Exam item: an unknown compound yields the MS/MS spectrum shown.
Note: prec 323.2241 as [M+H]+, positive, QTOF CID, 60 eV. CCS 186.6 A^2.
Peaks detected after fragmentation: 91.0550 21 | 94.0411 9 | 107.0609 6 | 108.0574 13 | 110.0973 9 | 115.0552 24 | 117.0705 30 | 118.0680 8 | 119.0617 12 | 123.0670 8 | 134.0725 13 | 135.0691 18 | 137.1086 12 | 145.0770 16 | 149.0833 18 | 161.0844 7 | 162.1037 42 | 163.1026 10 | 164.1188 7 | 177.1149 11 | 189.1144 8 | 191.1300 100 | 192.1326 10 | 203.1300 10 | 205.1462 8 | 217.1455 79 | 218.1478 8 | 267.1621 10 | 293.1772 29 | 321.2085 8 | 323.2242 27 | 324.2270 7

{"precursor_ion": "C20H27N4+", "fragments": "293.1772 C18H21N4+, 217.1455 C12H17N4+, 191.1300 C10H15N4+, 162.1037 C9H12N3+, 117.0705 C9H9+", "diagnostic_ions": "91.0550 = benzyl/tropylium", "formula": "C20H26N4", "rdbe": "10", "smiles": "c1ccc(C2CCN(c3nccc(N4CCCCC4)n3)CC2)cc1"}
